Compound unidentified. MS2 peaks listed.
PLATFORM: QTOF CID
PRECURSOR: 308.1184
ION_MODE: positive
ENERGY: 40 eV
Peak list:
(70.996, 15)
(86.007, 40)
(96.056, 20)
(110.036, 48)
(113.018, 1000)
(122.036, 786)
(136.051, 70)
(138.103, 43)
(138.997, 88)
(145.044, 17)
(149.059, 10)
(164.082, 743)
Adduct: [M+H]+
Formula: C13H17N5O2S
Smiles: COCc1csc(NC(=O)Nc2cc(C3CC3C)n[nH]2)n1
